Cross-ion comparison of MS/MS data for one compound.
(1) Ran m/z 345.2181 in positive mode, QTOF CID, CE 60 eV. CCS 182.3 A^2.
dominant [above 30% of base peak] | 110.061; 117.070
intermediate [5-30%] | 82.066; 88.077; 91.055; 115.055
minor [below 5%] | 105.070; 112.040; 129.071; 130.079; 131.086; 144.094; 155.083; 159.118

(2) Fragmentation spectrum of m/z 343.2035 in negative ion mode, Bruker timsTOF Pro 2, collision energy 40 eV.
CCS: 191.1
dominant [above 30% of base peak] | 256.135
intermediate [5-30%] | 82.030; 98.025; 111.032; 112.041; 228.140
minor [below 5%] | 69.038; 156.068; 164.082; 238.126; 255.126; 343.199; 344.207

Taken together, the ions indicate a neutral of 344.2108 from 345.2181 as [M+H]+, 344.2108 from 343.2035 as [M-H]-.
Molecular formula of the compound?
C20H28N2O3
Main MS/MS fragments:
from the [M-H]- precursor, 256.135 C16H18NO2-; 228.140 C15H18NO-; 112.041 C5H6NO2-; 98.025 C4H4NO2-; 82.030 C4H4NO-
Deduced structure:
COCCN1CC(C(=O)NCC2(C)CCCc3ccccc32)CC1=O
